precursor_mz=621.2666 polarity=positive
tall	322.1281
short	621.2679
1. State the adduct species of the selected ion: [2M+Na]+
2. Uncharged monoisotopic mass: 299.1382
3. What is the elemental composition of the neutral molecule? C15H17N5O2
4. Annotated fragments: 322.1281 C15H17N5NaO2+
5. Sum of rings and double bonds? 10
6. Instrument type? Bruker timsTOF Pro 2
7. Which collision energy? 20 eV
8. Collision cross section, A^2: 250.0
